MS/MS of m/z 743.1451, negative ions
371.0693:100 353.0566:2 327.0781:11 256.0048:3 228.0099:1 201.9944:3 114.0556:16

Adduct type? [2M-H]-. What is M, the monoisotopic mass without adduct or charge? 372.0755. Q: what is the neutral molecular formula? C16H15F3N2O3S. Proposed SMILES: O=C(O)C1CCCN1C(=O)CCc1nc2cc(C(F)(F)F)ccc2s1. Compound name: 1-{3-[5-(trifluoromethyl)-1,3-benzothiazol-2-yl]propanoyl}pyrrolidine-2-carboxylic acid. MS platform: Bruker timsTOF Pro 2. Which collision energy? stepped 20/40/60 eV. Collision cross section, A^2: 247.7.
